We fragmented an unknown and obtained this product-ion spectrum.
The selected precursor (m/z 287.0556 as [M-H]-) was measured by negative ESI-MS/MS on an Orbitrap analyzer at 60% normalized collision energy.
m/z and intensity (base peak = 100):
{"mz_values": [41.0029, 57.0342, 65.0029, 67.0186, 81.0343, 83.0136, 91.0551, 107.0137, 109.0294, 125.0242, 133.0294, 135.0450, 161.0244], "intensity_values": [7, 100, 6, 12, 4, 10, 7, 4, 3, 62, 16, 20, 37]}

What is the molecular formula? C15H12O6. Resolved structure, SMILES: O=C1CC(c2c(O)cccc2O)Oc2cc(O)cc(O)c21. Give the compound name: 4H-1-Benzopyran-4-one, 2-(2,6-dihydroxyphenyl)-2,3-dihydro-5,7-dihydroxy-, (2S)-. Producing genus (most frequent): Scutellaria.
